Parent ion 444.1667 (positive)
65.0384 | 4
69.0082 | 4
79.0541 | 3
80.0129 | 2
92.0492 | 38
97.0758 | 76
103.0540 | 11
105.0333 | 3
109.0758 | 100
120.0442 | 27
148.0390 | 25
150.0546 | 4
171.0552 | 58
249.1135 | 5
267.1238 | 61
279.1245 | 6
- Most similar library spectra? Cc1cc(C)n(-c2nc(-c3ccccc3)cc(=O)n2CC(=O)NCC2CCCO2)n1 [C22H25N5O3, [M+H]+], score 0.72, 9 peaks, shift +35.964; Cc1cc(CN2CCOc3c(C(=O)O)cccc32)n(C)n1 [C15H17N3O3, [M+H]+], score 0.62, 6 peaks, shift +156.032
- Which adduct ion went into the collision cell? [M+H]+
- Which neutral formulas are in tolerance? C24H21N5O4 (+0.2 ppm), C17H31Cl2N3O6 (+1.0 ppm), C13H24ClF2N9O4 (-3.1 ppm), C10H28Cl2FN9O5 (+4.5 ppm); 97 CHNOPSFCl formulas within 5 ppm
- Neutral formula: C24H21N5O4
- Assign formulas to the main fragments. 267.1238 C15H15N4O+, 171.0552 C10H7N2O+, 97.0758 C5H9N2+
- Count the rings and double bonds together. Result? 17
- Structural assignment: Cc1cc(C)n(-c2nc(-c3ccccc3)cc(=O)n2CC(=O)Nc2ccc3c(c2)OCO3)n1
- MS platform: Orbitrap ID-X
- CE: 60% (normalized)
